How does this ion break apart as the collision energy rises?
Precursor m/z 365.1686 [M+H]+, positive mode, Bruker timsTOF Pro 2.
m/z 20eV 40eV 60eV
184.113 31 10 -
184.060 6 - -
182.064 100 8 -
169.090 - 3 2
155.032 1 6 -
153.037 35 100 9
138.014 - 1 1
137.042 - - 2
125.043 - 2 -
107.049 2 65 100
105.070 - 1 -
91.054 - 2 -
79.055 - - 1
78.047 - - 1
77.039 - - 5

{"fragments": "184.113 C13H14N+; 182.064 C9H12NOS+; 153.037 C8H9OS+", "formula": "C22H24N2OS", "smiles": "Cc1[nH]c2ccccc2c1C1=CCN(Cc2ccc(S(C)=O)cc2)CC1"}
